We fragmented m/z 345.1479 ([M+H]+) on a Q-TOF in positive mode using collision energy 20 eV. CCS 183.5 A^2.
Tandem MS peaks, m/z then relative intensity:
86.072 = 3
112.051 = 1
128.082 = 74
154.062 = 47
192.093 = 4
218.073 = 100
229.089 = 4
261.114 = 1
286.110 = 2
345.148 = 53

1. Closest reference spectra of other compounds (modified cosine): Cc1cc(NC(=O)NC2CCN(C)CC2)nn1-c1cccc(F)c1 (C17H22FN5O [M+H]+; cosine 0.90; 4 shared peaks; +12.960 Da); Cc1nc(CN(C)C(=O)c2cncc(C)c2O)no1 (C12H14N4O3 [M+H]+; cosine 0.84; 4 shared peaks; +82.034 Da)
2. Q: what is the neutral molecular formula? C16H17FN6O2
3. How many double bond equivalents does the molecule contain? 11
4. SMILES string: Cc1nc(CN(C)C(=O)Nc2cc(C)n(-c3cccc(F)c3)n2)no1
